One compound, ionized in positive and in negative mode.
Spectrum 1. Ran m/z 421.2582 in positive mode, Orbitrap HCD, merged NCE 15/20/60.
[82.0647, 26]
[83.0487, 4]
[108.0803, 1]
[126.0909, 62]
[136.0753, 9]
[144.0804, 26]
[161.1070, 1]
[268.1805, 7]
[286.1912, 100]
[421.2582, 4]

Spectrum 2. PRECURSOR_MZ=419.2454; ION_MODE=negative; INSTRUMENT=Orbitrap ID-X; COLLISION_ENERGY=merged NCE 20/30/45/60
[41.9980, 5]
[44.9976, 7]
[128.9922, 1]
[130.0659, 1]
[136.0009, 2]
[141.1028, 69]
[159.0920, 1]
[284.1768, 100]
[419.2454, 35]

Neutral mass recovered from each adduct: 420.2509 from 421.2582 as [M+H]+, 420.2527 from 419.2454 as [M-H]-.
What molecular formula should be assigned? C25H32N4O2. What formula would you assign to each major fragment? from the [M-H]- precursor, 284.1768 C17H22N3O-; 141.1028 C7H13N2O-; 41.9980 CNO-. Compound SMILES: Cc1[nH]c(C(=O)N2CCC(CC(=O)NCCc3c[nH]c4ccccc34)CC2)c(C)c1C.
